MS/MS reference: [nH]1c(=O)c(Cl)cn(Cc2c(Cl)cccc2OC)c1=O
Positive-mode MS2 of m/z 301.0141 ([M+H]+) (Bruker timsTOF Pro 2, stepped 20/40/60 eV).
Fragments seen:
mass=155.026, height=905 C8H8ClO+
mass=127.032, height=78 C7H8Cl+
mass=125.016, height=1000 C7H6Cl+
mass=119.051, height=24 C8H7O+
mass=99.000, height=94 C5H4Cl+
mass=91.054, height=50 C7H7+
mass=90.047, height=67 C7H6+
mass=89.039, height=233 C7H5+
CCS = 160.3
